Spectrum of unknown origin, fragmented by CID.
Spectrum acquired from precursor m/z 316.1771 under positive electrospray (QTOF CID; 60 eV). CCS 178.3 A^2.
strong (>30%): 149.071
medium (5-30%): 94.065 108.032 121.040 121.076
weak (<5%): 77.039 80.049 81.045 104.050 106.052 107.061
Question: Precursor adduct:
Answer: [M+H]+
Question: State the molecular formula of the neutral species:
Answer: C16H21N5O2
Question: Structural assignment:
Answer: Cc1noc(C2CCN(C(=O)c3cnn4c3CCCC4)CC2)n1
